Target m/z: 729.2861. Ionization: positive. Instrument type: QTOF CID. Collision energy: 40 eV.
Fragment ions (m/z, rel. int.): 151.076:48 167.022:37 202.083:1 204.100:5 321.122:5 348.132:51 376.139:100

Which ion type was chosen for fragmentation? [2M+Na]+
Neutral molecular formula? C18H19N5O3
Formula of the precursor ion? C36H38N10NaO6+
Resolved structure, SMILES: COc1ccc(CN(C)C(=O)c2ccccc2-n2cnnn2)c(OC)c1
